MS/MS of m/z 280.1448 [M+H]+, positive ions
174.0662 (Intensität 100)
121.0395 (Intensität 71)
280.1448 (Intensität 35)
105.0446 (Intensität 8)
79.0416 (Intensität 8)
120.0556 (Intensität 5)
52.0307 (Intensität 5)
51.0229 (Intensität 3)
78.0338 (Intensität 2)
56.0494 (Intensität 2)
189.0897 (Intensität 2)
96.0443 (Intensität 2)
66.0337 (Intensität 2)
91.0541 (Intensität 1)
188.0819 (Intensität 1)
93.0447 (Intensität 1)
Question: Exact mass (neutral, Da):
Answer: 279.1372
Question: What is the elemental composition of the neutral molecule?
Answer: C17H17N3O
Question: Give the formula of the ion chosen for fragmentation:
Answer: C17H18N3O+
Question: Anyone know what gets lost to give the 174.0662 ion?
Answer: C8H10
Question: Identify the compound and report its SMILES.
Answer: CCC(Cc1ccccc1)c1nc(-c2cccnc2)no1
Question: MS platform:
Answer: Orbitrap ID-X, MSn scans merged into one pseudo-MS2
Question: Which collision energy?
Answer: merged NCE 20/40/45/60
